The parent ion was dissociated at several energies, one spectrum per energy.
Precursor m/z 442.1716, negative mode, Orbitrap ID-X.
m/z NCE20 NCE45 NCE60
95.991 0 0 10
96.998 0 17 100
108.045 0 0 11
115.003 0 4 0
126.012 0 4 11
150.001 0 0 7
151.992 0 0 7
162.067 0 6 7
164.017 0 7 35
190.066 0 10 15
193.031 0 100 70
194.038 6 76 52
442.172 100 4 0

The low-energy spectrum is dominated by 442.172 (C22H25FN5O2S-), the high-energy spectrum by 96.998 (C4H3NS-).
1. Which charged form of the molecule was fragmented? [M-H]-
2. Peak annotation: 194.038 C8H8N3OS-; 96.998 C4H3NS-; 95.991 C4H2NS-
3. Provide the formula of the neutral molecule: C22H26FN5O2S
4. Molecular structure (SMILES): c1ccc(N2CCN(C(=O)CCCSc3ccc(NC(=O)C4CC4)nn3)CC2)c(F)c1
